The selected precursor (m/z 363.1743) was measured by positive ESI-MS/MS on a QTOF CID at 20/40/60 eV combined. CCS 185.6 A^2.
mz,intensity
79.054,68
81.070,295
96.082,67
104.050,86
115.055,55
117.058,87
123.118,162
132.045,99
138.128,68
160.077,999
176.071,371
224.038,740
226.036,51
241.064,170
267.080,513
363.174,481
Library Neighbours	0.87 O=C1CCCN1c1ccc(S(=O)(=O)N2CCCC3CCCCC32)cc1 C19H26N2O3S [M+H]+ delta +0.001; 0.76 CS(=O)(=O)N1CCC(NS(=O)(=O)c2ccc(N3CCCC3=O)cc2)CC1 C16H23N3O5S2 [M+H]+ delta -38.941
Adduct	[M+H]+
Neutral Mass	362.1664
Formula	C19H26N2O3S
Smiles	CC1CC2CCCCC2N1S(=O)(=O)c1ccc(N2CCCC2=O)cc1
